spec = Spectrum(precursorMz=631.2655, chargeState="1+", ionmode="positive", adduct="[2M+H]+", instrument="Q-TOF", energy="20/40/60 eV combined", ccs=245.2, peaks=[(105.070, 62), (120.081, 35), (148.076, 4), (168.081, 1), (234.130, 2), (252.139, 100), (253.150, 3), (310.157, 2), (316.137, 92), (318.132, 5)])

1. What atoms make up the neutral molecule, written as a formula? C18H21NO2S
2. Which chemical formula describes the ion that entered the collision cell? C36H43N2O4S2+
3. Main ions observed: 316.137 C18H22NO2S+; 252.139 C17H18NO+; 148.076 C9H10NO+; 120.081 C8H10N+; 105.070 C8H9+
4. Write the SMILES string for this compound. Cc1ccc(CC(=O)Nc2cccc(CS(C)=O)c2C)cc1
